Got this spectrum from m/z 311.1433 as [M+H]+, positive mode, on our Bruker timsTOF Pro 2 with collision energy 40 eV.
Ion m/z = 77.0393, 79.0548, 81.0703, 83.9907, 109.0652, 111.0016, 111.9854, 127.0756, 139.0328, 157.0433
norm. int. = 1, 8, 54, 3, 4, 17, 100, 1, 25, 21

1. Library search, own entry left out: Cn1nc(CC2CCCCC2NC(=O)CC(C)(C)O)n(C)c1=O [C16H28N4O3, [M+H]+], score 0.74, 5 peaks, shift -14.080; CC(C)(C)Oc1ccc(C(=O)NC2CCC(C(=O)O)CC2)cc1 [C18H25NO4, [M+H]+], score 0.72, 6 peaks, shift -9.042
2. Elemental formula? C15H22N2O3S
3. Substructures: ester; amide; thiazole
4. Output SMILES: CCOC(=O)C1CCC(N(CC)C(=O)c2cscn2)CC1
